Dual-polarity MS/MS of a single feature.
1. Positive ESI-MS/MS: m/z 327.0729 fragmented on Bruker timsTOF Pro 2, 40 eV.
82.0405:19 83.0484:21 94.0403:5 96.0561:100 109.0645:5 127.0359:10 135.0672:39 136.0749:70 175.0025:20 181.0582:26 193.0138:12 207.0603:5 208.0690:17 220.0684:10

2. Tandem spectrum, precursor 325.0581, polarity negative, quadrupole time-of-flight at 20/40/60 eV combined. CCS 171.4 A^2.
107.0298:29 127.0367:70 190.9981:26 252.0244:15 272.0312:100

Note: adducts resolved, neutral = 326.0656 from 327.0729 as [M+H]+; 326.0654 from 325.0581 as [M-H]-.
formula	C13H12F2N4O2S
fragments	from the [M+H]+ precursor, 175.0025 C7H5F2OS+, 127.0359 C7H5F2+, 96.0561 C4H6N3+, 94.0403 C4H4N3+, 82.0405 C3H4N3+
smiles	Cc1cc(F)c(S(=O)(=O)Nc2ccn(CCC#N)n2)cc1F
